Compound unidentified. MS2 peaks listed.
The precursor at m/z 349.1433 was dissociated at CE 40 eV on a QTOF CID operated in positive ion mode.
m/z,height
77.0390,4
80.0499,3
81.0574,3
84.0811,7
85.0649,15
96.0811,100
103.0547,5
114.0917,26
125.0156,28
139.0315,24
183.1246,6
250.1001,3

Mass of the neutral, [M+H]+ basis: 349.1433 - 1.0073 = 348.1360 Da
Mass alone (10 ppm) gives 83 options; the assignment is C17H21ClN4O2, error +2.1 ppm, RDBE 9.
The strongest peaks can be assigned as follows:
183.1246 C8H15N4O+, loss of C9H7ClO
139.0315 C8H8Cl+, loss of C9H14N4O2
125.0156 C7H6Cl+, loss of C10H16N4O2; chlorobenzyl
114.0917 C6H12NO+, loss of C11H10ClN3O
96.0811 C6H10N+, loss of C11H12ClN3O2
85.0649 C5H9O+, loss of C12H13ClN4O
84.0811 C5H10N+, loss of C12H12ClN3O2; tetrahydropyridinium (piperidine type)
Identified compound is 3-(4-chlorophenyl)-1-{3-hydroxy-3-[(1H-1,2,3-triazol-1-yl)methyl]piperidin-1-yl}propan-1-one; C17H21ClN4O2; O=C(CCc1ccc(Cl)cc1)N1CCCC(O)(Cn2ccnn2)C1
